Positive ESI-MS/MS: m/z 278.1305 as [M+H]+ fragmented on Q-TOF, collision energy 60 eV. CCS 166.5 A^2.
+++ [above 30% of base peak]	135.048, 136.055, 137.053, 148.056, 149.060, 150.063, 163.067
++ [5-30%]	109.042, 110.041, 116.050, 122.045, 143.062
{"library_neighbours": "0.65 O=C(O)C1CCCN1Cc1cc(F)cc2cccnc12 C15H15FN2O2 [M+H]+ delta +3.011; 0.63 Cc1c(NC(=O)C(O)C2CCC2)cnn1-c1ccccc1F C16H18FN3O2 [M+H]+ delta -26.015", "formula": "C14H16FN3O2", "rdbe": "8", "smiles": "COC(=O)CNc1ccc(-n2nc(C)cc2C)c(F)c1"}
